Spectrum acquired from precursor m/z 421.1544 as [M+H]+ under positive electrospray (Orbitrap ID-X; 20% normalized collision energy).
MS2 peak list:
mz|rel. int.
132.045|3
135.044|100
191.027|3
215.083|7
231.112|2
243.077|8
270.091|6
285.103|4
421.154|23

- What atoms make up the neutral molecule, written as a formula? C19H24N4O5S
- SMILES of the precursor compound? CCn1cnc(S(=O)(=O)N2CCC(C(=O)NCc3ccc4c(c3)OCO4)CC2)c1
- Give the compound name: N-[(2H-1,3-BENZODIOXOL-5-YL)METHYL]-1-[(1-ETHYL-1H-IMIDAZOL-4-YL)SULFONYL]PIPERIDINE-4-CARBOXAMIDE
